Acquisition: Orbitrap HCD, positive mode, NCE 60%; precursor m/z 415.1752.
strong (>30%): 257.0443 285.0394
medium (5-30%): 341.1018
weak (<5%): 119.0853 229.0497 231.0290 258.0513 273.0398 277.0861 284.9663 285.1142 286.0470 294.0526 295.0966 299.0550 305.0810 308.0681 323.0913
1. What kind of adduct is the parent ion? [M+H]+
2. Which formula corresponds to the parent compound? C23H26O7
3. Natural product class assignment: Shikimates and Phenylpropanoids / Xanthones
4. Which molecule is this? Garcinone C
5. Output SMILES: C(CC(C)(C)O)c1c(O)c(O)cc2oc3cc(O)c(CC=C(C)C)c(O)c3c(=O)c12
